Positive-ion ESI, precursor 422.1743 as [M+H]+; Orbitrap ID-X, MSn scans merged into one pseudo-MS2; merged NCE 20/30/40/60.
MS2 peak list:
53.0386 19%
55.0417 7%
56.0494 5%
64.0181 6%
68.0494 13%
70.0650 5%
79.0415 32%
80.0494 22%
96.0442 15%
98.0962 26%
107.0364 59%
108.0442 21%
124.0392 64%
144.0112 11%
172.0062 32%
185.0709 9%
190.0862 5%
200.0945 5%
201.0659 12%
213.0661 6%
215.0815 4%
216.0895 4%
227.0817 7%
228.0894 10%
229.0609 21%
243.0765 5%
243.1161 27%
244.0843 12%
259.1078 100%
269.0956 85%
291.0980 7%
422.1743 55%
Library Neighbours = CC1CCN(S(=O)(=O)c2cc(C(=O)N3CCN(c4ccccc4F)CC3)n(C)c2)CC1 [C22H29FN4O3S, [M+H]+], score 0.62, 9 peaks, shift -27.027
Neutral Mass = 421.1671
Formula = C20H27N3O5S
Smiles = COc1ccc(OC)c(NC(=O)c2cc(S(=O)(=O)N3CCCC(C)C3)cn2C)c1
